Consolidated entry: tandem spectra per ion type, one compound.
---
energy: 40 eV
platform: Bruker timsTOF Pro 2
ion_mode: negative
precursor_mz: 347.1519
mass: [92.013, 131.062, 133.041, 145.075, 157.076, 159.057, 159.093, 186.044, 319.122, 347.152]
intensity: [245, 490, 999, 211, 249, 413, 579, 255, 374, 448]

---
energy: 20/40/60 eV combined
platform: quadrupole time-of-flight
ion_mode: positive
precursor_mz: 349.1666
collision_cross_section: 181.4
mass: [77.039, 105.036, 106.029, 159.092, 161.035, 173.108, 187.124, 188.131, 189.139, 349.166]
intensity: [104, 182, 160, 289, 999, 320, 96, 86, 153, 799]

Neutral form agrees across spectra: 348.1592 from 347.1519 as [M-H]-; 348.1593 from 349.1666 as [M+H]+.
Which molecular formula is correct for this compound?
C20H20N4O2
Identify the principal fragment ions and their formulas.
from the [M-H]- precursor, 319.122 C18H15N4O2-, 186.044 C10H6N2O2-, 159.093 C10H11N2-, 157.076 C10H9N2-, 133.041 C7H5N2O-
Annotation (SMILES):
Cc1cccc2c1N(C1CC1)CCN2C(=O)c1cc(-c2ccco2)[nH]n1
Identity:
4-cyclopropyl-1-[5-(furan-2-yl)-1H-pyrazole-3-carbonyl]-5-methyl-1,2,3,4-tetrahydroquinoxaline
